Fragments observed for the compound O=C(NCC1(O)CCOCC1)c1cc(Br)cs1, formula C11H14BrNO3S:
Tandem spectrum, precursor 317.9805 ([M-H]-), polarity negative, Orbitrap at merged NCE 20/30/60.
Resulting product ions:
strong (>30%): 41.998 [CNO-] 78.918 [Br-] 156.066 [C7H10NO3-] 160.906 [C4H2BrS-] 317.979 [C11H13BrNO3S-]
